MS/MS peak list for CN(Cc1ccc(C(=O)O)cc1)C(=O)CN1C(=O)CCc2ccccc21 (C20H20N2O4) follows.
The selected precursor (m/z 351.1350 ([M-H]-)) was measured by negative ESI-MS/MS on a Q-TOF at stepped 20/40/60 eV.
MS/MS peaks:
133.065, 4
144.042, 4
144.046, 4
146.061, 33
147.064, 26
160.076, 18
168.046, 19
186.056, 98
217.101, 12
351.133, 100
Ion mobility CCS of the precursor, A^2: 205.9
